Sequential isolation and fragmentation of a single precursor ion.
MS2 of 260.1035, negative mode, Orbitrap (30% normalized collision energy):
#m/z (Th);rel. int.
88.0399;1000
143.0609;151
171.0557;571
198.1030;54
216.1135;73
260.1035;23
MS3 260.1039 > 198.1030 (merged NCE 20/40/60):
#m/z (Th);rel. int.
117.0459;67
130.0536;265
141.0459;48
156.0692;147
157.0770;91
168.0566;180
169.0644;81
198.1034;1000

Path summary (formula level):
C13H14N3O3- -(CH2O3)-> C12H12N3-
1. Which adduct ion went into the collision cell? [M-H]-
2. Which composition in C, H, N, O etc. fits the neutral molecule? C13H15N3O3
3. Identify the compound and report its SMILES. CC(NC(=O)CCc1nc2ccccc2[nH]1)C(=O)O
